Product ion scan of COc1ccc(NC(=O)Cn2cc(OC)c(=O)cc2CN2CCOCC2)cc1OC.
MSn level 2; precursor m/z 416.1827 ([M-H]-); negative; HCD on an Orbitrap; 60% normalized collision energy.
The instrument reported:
mass|Int.|ion
248.0789|50|C12H12N2O4-
223.1076|41|C11H15N2O3-
208.0843|100|
164.0344|42|C8H6NO3-
162.0187|72|C8H4NO3-
149.0109|89|
124.0396|75|C6H6NO2-
122.0240|48|C6H4NO2-
109.0161|18|
